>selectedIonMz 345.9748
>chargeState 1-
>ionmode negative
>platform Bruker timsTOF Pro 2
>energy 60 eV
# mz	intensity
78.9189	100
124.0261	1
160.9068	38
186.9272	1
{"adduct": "[M-H]-", "formula": "C12H14BrNO4S", "fragments": "160.9068 C4H2BrS-, 78.9189 Br-", "diagnostic_ions": "78.9189 = bromide", "smiles": "O=C(O)C(Cc1sccc1Br)NC(=O)C1CCCO1"}
